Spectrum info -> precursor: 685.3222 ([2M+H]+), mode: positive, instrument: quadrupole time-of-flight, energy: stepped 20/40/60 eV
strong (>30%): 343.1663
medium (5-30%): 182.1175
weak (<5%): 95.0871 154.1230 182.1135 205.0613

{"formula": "C19H22N2O4", "precursor_ion": "C38H45N4O8+", "groups": "amide; phenol; benzene ring; piperidine", "smiles": "O=C(c1cc(-c2cccc(O)c2)on1)N1CCC(C2CCOC2)CC1"}
